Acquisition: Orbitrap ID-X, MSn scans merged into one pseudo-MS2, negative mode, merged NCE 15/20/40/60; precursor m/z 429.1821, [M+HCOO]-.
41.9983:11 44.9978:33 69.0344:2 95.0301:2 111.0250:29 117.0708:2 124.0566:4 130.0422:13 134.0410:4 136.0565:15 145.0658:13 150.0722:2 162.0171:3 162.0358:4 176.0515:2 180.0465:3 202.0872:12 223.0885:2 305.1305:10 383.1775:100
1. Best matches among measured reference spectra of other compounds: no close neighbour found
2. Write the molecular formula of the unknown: C22H25FN2O3
3. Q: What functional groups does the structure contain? amide, alcohol, aniline nitrogen, benzene ring, morpholine, aryl fluoride
4. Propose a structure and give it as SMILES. O=C(NCC1(C(O)c2ccccc2)CC1)c1cc(F)ccc1N1CCOCC1
